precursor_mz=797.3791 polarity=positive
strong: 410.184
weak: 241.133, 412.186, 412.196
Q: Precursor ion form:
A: [2M+Na]+
Q: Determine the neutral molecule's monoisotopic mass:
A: 387.1947
Q: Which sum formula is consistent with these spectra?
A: C24H25N3O2
Q: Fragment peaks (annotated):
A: 410.184 C24H25N3NaO2+, 241.133 C15H17N2O+
Q: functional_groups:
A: amide, benzene ring, pyridine, piperidine
Q: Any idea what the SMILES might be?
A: O=C(NCC1CCCN(C(=O)Cc2cccc3cccnc23)C1)c1ccccc1
Q: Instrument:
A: Bruker timsTOF Pro 2
Q: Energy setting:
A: 60 eV
Q: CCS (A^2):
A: 269.8
